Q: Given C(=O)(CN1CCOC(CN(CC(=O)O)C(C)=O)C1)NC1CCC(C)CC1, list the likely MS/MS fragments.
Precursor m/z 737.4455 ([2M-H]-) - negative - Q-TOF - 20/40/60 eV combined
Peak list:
large [above 30% of base peak]:
368.219
medium [5-30%]:
326.207
small [below 5%]:
209.166 324.228
CCS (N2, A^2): 265.6
